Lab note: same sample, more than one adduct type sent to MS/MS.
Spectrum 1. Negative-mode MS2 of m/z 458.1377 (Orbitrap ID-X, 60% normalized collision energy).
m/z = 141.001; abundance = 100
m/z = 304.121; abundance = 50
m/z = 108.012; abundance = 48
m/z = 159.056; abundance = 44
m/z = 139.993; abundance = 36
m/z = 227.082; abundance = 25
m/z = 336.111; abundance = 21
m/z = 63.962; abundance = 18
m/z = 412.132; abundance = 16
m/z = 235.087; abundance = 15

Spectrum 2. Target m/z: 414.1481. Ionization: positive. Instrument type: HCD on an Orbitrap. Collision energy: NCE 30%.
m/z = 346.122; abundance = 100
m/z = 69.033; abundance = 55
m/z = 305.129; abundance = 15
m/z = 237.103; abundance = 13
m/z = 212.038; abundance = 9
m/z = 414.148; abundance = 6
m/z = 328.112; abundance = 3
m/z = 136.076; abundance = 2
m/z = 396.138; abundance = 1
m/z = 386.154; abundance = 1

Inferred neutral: 413.1395 from 458.1377 as [M+HCOO]-, 413.1408 from 414.1481 as [M+H]+
Question: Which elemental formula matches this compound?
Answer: C21H23N3O4S
Question: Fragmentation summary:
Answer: from the [M+H]+ precursor, 346.122 C17H20N3O3S+; 305.129 C19H17N2O2+; 237.103 C15H13N2O+; 212.038 C9H10NO3S+; 69.033 C4H5O+
Question: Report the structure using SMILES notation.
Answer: CN(C)S(=O)(=O)c1ccc(C(=O)Nc2ccc3c(c2)N(C(=O)C2CC2)CC3)cc1
